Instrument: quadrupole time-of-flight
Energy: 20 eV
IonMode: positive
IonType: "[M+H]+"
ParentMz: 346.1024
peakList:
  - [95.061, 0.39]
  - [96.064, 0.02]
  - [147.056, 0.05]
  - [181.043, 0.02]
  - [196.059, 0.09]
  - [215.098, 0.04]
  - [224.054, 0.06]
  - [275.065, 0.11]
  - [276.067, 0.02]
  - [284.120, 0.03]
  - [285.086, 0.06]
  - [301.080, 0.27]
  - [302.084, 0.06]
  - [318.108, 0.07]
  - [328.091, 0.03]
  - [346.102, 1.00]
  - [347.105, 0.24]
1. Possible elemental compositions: C18H20NO2PS (-0.3 ppm), C11H15F4N3O5 (+1.0 ppm), C17H16FN3O2S (+1.2 ppm), C10H24N3O4PS2 (+1.6 ppm), C15H21FNO3PS (-3.6 ppm); 81 CHNOPSFCl formulas within 10 ppm
2. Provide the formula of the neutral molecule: C17H16FN3O2S
3. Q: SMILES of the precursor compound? O=C(Nc1ccccn1)C1CSC(Cc2ccccc2F)C(=O)N1
4. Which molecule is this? 6-[(2-fluorophenyl)methyl]-5-oxo-N-(pyridin-2-yl)thiomorpholine-3-carboxamide
